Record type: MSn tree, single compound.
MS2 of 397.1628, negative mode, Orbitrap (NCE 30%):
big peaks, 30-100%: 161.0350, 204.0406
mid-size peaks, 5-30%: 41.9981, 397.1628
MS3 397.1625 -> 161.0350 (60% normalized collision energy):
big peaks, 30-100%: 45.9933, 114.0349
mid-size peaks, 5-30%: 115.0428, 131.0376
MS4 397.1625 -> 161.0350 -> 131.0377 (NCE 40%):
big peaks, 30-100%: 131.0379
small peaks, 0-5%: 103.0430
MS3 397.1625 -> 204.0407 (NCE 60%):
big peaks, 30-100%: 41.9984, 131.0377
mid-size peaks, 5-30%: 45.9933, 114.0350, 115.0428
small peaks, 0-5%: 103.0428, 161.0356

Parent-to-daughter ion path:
C19H21N6O4- -(C11H16N4O2)-> C8H5N2O2- -(NO)-> C8H5NO-
C19H21N6O4- -(C10H15N3O)-> C9H6N3O3-
1. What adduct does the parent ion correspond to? [M-H]-
2. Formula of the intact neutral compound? C19H22N6O4
3. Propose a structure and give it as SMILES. Cc1[nH]ncc1CCCNC(=O)CCNC(=O)c1cc2cccc([N+](=O)[O-])c2[nH]1
